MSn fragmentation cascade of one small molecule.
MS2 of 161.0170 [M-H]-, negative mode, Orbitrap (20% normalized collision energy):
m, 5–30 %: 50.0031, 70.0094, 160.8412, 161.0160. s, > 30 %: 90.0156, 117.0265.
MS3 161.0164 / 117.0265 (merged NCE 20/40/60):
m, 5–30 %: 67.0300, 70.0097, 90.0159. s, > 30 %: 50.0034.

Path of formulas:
C5H3F2N2O2-, minus CO2 gives C4H3F2N2-
Q: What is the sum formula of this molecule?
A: C5H4F2N2O2
Q: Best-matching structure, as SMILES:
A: O=C(O)c1ccnn1C(F)F
Q: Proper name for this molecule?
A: 1-(difluoromethyl)-1H-pyrazole-5-carboxylic acid
